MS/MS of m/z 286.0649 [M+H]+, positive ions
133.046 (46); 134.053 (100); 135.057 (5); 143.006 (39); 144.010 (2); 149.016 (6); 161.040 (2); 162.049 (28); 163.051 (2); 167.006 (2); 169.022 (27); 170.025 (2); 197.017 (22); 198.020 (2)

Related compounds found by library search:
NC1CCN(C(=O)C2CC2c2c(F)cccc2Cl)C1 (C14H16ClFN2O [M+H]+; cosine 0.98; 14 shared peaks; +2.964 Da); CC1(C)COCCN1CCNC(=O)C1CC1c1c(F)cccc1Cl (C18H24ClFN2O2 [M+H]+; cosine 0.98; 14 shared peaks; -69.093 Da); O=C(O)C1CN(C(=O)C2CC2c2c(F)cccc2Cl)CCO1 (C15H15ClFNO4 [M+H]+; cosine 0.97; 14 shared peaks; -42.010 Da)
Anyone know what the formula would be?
C13H13ClFNO3
Connectivity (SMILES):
O=C(O)CCNC(=O)C1CC1c1c(F)cccc1Cl
Instrument:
Bruker timsTOF Pro 2
Energy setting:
40 eV
CCS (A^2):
161.3
